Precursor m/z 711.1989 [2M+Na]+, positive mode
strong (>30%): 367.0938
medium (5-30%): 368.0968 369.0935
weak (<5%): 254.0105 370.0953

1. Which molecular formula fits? C14H20N2O6S
2. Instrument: Bruker timsTOF Pro 2
3. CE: 20/40/60 eV combined
4. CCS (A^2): 244.1
